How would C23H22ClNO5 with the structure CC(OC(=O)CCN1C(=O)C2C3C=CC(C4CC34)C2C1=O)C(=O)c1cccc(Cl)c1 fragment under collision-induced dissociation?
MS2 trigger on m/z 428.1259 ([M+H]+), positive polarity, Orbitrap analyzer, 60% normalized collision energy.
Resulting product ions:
MZ	55.018	91.054	110.023	124.039	152.034
RelativeIntensity	20	5	100	4	82
label	C3H3O+	C7H7+	C5H4NO2+	C6H6NO2+	C7H6NO3+
